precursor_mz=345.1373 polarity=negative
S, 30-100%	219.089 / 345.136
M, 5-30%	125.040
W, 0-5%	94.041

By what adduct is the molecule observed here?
[M-H]-
Formulas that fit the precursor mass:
C10H25ClFN6O2P (-1.0 ppm), C17H19FN4O3 (+1.3 ppm), C12H19F5N4O2 (+5.1 ppm), C19H22O6 (+8.5 ppm), C14H29Cl2FN2S (+9.6 ppm); 72 CHNOPSFCl formulas within 10 ppm
What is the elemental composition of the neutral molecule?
C17H19FN4O3
From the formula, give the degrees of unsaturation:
10
Identify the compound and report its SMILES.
c1(NC2COCCC2NC(=O)c2cccc(OC)c2F)ccncn1
MS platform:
Bruker timsTOF Pro 2
Energy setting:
20 eV
CCS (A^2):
185.8
